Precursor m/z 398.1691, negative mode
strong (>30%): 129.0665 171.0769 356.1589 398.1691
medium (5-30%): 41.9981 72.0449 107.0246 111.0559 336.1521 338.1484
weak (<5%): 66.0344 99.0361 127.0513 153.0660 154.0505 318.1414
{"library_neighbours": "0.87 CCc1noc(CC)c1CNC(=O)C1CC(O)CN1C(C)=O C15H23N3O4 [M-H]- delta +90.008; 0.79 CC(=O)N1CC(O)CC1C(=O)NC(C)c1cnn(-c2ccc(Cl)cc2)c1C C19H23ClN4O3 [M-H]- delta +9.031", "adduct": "[M-H]-", "neutral_mass": "399.1770", "formula": "C19H24F3N3O3", "groups": "amide; alcohol; tertiary amine; benzene ring; pyrrolidine; trifluoromethyl", "smiles": "CC(=O)N1CC(O)CC1C(=O)NC1CN(CC(F)(F)F)CC1c1ccccc1", "instrument": "Orbitrap ID-X", "collision_energy": "stepped or merged NCE 20/30/60"}
